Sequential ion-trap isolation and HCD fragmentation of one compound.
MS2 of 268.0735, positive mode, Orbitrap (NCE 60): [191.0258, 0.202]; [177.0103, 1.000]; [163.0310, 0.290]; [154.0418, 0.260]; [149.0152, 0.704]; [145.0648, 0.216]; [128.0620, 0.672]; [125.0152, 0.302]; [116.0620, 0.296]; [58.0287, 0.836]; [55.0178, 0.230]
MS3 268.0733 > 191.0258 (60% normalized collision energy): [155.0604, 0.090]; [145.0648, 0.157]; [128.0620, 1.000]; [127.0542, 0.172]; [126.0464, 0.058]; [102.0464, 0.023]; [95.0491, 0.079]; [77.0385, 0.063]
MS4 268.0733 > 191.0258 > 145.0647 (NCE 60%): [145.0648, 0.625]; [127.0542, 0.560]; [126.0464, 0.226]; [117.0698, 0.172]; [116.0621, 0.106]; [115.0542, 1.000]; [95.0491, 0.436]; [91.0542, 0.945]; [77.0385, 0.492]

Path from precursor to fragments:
C13H15ClNO3+ -(C2H7NO2)-> C11H8ClO+
- How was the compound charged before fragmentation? [M+H]+
- Empirical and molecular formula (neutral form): C13H14ClNO3
- What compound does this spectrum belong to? 2-(3-chlorophenyl)-1-methyl-6-oxopiperidine-3-carboxylic acid
- SMILES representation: CN1C(=O)CCC(C(=O)O)C1c1cccc(Cl)c1
